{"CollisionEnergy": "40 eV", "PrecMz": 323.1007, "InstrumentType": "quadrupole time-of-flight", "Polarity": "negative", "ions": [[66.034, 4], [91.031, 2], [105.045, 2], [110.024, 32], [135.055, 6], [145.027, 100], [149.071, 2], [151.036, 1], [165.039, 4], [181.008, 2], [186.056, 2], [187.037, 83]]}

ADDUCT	[M-H]-
FORMULA	C16H15F3N2O2
SMILES	O=C(c1ccc[nH]1)N1CCOC(c2ccc(C(F)(F)F)cc2)C1
